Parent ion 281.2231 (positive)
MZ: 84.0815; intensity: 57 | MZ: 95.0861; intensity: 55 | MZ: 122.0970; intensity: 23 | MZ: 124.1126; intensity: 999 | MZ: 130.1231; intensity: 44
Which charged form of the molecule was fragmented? [M+H]+. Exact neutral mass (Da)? 280.2151. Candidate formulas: C9H28N8S (+0.2 ppm), C13H29FN2O3 (-1.4 ppm), C16H28N2O2 (+2.7 ppm), C9H25FN8O (+8.2 ppm); 5 CHNOPSFCl formulas within 10 ppm. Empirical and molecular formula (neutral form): C16H28N2O2. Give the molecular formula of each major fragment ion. 124.1126 C8H14N+, 95.0861 C7H11+, 84.0815 C5H10N+. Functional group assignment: amide, secondary amine, piperidine, pyrrolidine. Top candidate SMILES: CCOC1CCCN(C(=O)C23CCCCC2NCC3)C1. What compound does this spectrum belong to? rac-(3aR,7aS)-3a-(3-ethoxypiperidine-1-carbonyl)-octahydro-1H-indole. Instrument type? Bruker timsTOF Pro 2. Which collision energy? 40 eV. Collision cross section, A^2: 166.4.
